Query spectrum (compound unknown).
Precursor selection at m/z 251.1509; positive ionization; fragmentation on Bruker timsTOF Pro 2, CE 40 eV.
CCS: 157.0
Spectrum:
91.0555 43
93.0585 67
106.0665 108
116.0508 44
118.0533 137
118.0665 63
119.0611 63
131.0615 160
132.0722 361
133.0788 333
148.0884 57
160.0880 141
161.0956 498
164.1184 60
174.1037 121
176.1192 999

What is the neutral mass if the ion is [M+H]+? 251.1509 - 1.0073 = 250.1436 Da.
At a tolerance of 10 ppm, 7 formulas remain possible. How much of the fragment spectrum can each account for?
C9H19FN4O3 -2.0 ppm, 51%
C12H18N4O2 +2.6 ppm, 79%
C7H19ClN8 +6.0 ppm, 23%
Since C12H18N4O2 explains more fragment intensity than any rival, it was chosen (+2.6 ppm, RDBE 6).
Candidate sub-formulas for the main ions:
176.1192 C10H14N3+, loss of C2H5NO2
174.1037 C10H12N3+, loss of C2H7NO2
160.0880 C9H10N3+, loss of C3H9NO2
133.0788 C8H9N2+, loss of C4H10N2O2
131.0615 C8H7N2+, loss of C4H12N2O2
119.0611 C7H7N2+, loss of C5H12N2O2
118.0665 C8H8N+, loss of C4H11N3O2
118.0533 C7H6N2+, loss of C5H13N2O2
93.0585 C6H7N+, loss of C6H12N3O2
So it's CN(C)c1ccc(C2CCCN2C(=O)CO)nn1, which fits C12H18N4O2.
